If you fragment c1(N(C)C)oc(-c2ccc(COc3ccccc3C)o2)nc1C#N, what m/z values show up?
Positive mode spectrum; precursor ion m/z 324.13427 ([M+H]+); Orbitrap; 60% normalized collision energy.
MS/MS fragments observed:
121.05222 100
72.04427 85
216.07726 50 C11H10N3O2+
136.07582 45
160.08707 40 C9H10N3+
79.01771 32 C5H3O+
81.03338 19 C5H5O+
95.04791 19 C4H5N3+
146.07130 18 C8H8N3+
53.03851 17 C4H5+
82.02863 17
119.03661 17
188.08214 16 C10H10N3O+
119.06045 14
173.05872 14
133.07614 13 C8H9N2+
44.04945 13 C2H6N+
93.05727 12
201.05366 11
147.05541 11 C8H7N2O+
